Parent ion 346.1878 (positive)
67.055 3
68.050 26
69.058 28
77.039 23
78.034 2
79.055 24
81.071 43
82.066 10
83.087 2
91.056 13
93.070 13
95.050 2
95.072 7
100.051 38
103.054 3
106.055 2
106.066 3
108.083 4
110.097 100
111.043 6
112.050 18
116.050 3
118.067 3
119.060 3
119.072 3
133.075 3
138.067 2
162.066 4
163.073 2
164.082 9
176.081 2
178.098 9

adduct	[M+H]+
candidate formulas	C17H23N5O3 (+1.3 ppm), C14H29F2NO4S (+5.8 ppm), C12H21F2N9O (-9.2 ppm); 37 CHNOPSFCl formulas within 10 ppm
formula	C17H23N5O3
precursor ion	C17H24N5O3+
fragments	110.097 C7H12N+; 100.051 C3H6N3O+; 81.071 C6H9+; 79.055 C6H7+; 77.039 C6H5+
smiles	Cn1c(C2C(C3CC3)CCN2C(=O)NCCc2ccco2)n[nH]c1=O
instrument	Bruker timsTOF Pro 2
collision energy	60 eV
ccs	179.3
